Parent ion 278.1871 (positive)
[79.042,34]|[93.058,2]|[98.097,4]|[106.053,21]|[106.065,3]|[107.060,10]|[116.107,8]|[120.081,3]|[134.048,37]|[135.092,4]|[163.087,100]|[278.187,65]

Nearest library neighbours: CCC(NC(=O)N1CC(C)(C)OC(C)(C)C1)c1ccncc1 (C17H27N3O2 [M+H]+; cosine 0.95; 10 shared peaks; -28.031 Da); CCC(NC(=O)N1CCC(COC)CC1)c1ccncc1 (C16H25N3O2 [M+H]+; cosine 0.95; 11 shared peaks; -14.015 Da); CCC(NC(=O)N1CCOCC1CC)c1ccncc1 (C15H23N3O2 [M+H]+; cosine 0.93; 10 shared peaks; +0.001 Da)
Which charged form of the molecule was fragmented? [M+H]+
Write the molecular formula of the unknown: C15H23N3O2
Contained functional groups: urea; pyridine; morpholine
Structural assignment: CCC(NC(=O)N1CC(C)OC(C)C1)c1ccncc1
Which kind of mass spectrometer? Bruker timsTOF Pro 2
Collision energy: 20/40/60 eV combined
CCS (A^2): 175.4
